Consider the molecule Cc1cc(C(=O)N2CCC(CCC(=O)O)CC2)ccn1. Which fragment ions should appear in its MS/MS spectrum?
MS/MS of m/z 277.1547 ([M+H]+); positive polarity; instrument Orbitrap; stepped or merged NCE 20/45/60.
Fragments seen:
strong (>30%): 94.065 277.155
medium (5-30%): 93.057
weak (<5%): 120.044 122.060 137.071 138.091 156.102
